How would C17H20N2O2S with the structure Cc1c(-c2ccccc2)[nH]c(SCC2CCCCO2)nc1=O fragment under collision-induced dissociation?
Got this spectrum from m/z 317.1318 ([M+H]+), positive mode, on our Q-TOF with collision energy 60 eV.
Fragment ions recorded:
moderate (5–30 %): 77.039 [C6H5+], 79.054 [C6H7+], 85.970, 105.034, 219.059 [C11H11N2OS+] | major (> 30 %): 91.055, 115.055, 117.070
CCS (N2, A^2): 169.4
